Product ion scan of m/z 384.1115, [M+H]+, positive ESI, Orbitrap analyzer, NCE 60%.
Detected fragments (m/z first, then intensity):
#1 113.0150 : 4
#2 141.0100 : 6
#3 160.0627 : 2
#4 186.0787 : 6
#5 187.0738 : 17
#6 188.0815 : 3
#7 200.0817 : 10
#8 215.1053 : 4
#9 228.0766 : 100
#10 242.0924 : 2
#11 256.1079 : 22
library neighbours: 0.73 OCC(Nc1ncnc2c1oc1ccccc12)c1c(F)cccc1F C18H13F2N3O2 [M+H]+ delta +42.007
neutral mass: 383.1037
formula: C20H18ClN3O3
groups: amide, benzene ring, aryl chloride
smiles: CCOc1ccc(-c2cccc(NC(=O)COc3ccc(Cl)cc3)c2)nn1
